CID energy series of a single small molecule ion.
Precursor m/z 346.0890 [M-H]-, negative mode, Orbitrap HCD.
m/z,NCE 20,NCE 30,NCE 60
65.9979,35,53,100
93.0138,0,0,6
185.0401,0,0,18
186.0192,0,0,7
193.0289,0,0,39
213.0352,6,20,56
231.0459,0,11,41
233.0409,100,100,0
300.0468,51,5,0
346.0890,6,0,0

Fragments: 300.0468 C16H8F2NO3-; 213.0352 C13H6FO2-; 193.0289 C13H5O2-; 65.9979 C3NO-
Formula: C18H15F2NO4
Class: Phenylpropanoids and polyketides > Neoflavonoids
Smiles: c1c(O)ccc2c1OC(N)=C(C(=O)OCC)C2c1ccc(F)cc1F
